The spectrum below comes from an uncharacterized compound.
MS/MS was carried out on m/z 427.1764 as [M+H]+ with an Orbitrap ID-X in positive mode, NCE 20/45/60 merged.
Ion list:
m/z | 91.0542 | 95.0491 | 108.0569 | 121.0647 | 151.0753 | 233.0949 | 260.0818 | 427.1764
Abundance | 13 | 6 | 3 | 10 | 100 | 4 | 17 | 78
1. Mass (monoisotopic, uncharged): 426.1692
2. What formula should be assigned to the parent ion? C25H23N4O3+
3. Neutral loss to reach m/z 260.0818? C9H13NO2
4. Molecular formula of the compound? C25H22N4O3
5. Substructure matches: amide, methoxy, benzene ring, pyridine, pyrimidine
6. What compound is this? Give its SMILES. COc1cc(CNC(=O)c2cnc(-c3ccccc3)nc2-c2ccncc2)cc(OC)c1
